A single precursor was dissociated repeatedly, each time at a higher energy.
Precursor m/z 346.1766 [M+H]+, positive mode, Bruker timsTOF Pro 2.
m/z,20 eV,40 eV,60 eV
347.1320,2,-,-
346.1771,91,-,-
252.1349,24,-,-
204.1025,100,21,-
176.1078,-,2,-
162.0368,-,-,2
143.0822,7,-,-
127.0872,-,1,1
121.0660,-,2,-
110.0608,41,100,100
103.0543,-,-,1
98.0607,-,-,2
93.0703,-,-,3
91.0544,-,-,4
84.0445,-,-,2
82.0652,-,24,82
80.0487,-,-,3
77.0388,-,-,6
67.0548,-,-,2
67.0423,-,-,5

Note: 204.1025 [C12H14NO2+] is the top peak at low CE, replaced by 110.0608 [C6H8NO+] once the energy is high.
{"formula": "C18H23N3O4", "smiles": "CC1(C(=O)NC2CC(=O)N(CCOc3ccccc3)C2)CCNC1=O"}
